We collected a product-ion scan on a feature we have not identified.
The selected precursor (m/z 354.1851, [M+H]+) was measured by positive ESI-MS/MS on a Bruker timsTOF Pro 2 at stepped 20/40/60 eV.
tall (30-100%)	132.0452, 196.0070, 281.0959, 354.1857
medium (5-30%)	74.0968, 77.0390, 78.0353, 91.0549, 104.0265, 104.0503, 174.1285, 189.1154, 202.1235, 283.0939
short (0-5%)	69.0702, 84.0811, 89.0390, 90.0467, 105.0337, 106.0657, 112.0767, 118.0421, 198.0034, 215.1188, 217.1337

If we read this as [M+H]+, the neutral should be 354.1851 - 1.0073 = 353.1778 Da.
Mass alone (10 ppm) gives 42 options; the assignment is C17H27N3O3S, error +1.4 ppm, RDBE 6.
Proposed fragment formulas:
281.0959 C13H17N2O3S+, loss of diethylamine (C4H11N)
202.1235 C13H16NO+, loss of C4H12N2O2S
196.0070 C8H6NO3S+, loss of C9H22N2
189.1154 C12H15NO+, loss of C5H13N2O2S
132.0452 C8H6NO+, loss of C9H22N2O2S
104.0503 C7H6N+, loss of C10H22N2O3S
91.0549 C7H7+, loss of C10H21N3O3S; benzyl/tropylium
77.0390 C6H5+, loss of C11H23N3O3S; phenyl
74.0968 C4H12N+, loss of C13H16N2O3S
The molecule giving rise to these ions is c1cc(C(=O)N2CCCCC2)ccc1CNS(=O)(=O)N(CC)CC (C17H27N3O3S).
